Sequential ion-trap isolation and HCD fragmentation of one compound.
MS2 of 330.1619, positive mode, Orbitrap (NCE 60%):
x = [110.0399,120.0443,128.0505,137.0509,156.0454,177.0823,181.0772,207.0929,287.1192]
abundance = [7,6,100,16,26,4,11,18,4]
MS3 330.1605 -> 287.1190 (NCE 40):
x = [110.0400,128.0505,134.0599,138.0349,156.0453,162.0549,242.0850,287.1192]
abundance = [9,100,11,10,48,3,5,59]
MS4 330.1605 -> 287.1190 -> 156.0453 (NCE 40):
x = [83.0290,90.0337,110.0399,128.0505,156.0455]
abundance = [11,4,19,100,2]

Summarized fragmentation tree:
C18H21FN3O2+ -(C2H5N)-> C16H16FN2O2+
{"adduct": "[M+H]+", "formula": "C18H20FN3O2", "smiles": "COc1ccccc1N1CCN(C(=O)c2ccc(F)c(C)n2)CC1"}
